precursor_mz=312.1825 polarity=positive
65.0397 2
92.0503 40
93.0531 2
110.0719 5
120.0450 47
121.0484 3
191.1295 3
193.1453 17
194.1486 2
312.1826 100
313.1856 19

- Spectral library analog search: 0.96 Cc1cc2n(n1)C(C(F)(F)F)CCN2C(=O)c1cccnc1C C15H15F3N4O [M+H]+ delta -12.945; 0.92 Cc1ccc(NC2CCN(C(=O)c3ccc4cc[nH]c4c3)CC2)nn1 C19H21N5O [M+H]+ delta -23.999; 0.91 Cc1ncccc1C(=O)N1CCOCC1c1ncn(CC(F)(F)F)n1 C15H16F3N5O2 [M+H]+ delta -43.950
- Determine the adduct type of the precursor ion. [M+H]+
- Monoisotopic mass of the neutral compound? 311.1746
- Formula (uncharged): C17H21N5O
- What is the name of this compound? 4-methyl-3-(4-{5H,6H,7H-pyrrolo[2,1-c][1,2,4]triazol-3-yl}piperidine-1-carbonyl)pyridine
- Identify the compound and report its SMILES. Cc1ccncc1C(=O)N1CCC(c2nnc3n2CCC3)CC1
- MS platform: Bruker timsTOF Pro 2
- Collision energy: 20/40/60 eV combined
- CCS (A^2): 174.4
